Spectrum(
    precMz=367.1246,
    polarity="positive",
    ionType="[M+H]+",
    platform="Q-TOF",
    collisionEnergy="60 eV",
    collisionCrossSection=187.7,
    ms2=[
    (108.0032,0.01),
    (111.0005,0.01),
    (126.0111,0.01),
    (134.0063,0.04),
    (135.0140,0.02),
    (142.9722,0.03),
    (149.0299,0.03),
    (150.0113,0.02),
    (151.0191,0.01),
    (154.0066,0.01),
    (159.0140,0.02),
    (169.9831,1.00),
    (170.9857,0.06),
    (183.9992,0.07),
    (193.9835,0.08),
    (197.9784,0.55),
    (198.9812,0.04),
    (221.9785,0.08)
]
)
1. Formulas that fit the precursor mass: C18H23ClN2O2S (+1.2 ppm), C19H24ClO3P (+5.9 ppm), C18H20ClFN2O3 (+7.3 ppm), C10H24ClFN4O5S (+9.1 ppm); 123 CHNOPSFCl formulas within 10 ppm
2. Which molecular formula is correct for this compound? C18H23ClN2O2S
3. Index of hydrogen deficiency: 8
4. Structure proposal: CC1CC1CN(C(=O)CC1Sc2ccc(Cl)cc2NC1=O)C(C)C
